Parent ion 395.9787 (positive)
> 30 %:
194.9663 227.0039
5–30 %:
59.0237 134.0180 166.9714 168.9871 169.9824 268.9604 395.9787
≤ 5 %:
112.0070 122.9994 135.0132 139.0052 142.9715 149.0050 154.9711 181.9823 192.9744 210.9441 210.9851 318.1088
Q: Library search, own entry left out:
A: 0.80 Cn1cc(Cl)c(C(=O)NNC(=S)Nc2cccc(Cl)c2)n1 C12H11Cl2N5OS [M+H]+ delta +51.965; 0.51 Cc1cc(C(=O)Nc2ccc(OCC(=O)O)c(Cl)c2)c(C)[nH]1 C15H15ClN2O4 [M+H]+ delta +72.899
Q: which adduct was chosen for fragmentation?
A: [M+H]+
Q: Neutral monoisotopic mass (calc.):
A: 394.9721
Q: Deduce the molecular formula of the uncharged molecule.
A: C16H11Cl2N3OS2
Q: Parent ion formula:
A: C16H12Cl2N3OS2+
Q: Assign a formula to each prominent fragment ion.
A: 268.9604 C10H6ClN2OS2+; 227.0039 C9H8ClN2OS+; 194.9663 C9H4ClOS+
Q: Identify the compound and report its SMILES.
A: c1(Cl)ccc(NC(=S)NNC(=O)c2sc3ccccc3c2Cl)cc1
Q: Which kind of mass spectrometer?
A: Orbitrap ID-X
Q: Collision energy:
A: merged NCE 15/20/60
